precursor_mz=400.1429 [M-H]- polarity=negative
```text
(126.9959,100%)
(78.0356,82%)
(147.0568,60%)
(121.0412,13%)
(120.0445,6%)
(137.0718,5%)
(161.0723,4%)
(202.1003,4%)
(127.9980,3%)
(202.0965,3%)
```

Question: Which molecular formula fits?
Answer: C21H24ClN3O3
Question: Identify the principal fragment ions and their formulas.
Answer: 147.0568 C8H7N2O-, 126.9959 C6H4ClO-, 78.0356 C5H4N-
Question: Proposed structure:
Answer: CC(C)(Oc1ccc(Cl)cc1)C(=O)N1CCC(NC(=O)c2ccncc2)CC1
Question: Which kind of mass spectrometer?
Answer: Bruker timsTOF Pro 2
Question: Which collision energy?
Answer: 60 eV
Question: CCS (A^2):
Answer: 204.0
